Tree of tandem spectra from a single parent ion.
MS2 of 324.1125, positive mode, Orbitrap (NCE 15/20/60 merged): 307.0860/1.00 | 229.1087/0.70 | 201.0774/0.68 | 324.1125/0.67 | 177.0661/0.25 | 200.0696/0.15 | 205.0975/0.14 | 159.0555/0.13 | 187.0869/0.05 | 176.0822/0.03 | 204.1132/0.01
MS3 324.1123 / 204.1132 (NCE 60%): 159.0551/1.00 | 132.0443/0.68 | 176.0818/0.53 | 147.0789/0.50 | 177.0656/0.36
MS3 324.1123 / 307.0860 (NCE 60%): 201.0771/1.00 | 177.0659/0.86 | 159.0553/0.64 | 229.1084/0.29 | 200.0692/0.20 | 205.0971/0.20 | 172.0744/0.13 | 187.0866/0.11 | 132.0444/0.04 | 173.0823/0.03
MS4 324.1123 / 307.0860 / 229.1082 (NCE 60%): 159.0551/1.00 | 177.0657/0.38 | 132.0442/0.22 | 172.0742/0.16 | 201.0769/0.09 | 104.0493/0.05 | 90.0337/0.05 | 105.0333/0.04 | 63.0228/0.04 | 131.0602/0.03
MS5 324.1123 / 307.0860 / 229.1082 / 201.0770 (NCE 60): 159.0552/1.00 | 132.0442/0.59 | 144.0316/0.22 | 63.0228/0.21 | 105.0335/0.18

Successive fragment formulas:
C13H18N5O3S+, minus C2H4N2O2S gives C11H14N3O+
C13H18N5O3S+, minus H3N gives C13H15N4O3S+, minus CH2O2S gives C12H13N4O+, minus C2H4 gives C10H9N4O+
Q: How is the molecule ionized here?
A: [M+H]+
Q: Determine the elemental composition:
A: C13H17N5O3S
Q: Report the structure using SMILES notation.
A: CCOc1ccc2nc(NC(N)=NS(C)(=O)=O)nc(C)c2c1
